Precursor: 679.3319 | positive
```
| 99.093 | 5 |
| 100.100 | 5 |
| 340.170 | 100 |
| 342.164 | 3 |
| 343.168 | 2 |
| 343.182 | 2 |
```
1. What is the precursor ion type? [2M+H]+
2. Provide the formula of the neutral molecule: C16H25N3O3S
3. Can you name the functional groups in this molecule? amide; tertiary amine; sulfonamide; benzene ring; piperazine
4. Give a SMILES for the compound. CN1CCN(S(=O)(=O)c2cccc(NC(=O)C(C)(C)C)c2)CC1
5. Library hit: 2,2-dimethyl-N-{3-[(4-methylpiperazin-1-yl)sulfonyl]phenyl}propanamide
6. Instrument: Bruker timsTOF Pro 2
7. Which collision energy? stepped 20/40/60 eV
8. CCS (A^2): 261.9
